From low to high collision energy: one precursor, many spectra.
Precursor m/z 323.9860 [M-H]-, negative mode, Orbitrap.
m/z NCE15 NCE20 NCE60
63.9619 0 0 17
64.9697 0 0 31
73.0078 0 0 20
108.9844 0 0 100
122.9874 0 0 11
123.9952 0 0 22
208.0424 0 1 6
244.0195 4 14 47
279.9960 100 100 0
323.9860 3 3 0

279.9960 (C10H12Cl2NO2S-) is most intense at low collision energy but is overtaken by 108.9844 (C6H2Cl-) at high collision energy.
Which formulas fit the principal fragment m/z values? 279.9960 C10H12Cl2NO2S-, 244.0195 C10H11ClNO2S-, 108.9844 C6H2Cl-, 64.9697 HO2S-, 63.9619 O2S-. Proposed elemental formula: C11H13Cl2NO4S. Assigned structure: CC(C)CNS(=O)(=O)c1cc(C(=O)O)c(Cl)cc1Cl.
